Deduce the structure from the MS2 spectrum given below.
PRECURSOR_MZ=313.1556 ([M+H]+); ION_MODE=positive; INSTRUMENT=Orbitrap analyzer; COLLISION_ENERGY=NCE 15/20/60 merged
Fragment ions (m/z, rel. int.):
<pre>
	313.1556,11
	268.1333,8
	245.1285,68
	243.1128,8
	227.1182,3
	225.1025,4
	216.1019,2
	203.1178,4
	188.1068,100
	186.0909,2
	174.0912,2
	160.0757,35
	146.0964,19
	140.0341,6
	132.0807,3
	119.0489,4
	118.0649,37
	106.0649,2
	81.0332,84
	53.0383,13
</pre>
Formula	C18H20N2O3
Name	1-(4-ACETAMIDOPHENYL)-N-[(FURAN-2-YL)METHYL]CYCLOBUTANE-1-CARBOXAMIDE
Smiles	c1ccc(CNC(=O)C2(c3ccc(NC(C)=O)cc3)CCC2)o1
